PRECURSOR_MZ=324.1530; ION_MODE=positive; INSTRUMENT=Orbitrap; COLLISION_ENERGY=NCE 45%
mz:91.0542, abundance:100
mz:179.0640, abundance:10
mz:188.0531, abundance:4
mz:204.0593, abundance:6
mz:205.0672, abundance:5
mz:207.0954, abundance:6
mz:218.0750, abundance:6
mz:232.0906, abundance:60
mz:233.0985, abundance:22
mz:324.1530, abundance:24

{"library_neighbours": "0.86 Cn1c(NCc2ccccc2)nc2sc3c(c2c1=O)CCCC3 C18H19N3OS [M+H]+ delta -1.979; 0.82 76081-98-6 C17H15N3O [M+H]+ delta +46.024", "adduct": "[M+H]+", "formula": "C19H21N3S", "fragments": "233.0985 C12H15N3S+; 232.0906 C12H14N3S+; 218.0750 C11H12N3S+; 204.0593 C10H10N3S+; 91.0542 C7H7+", "smiles": "CCN(Cc1ccccc1)c1ncnc2sc3c(c12)CCCC3"}
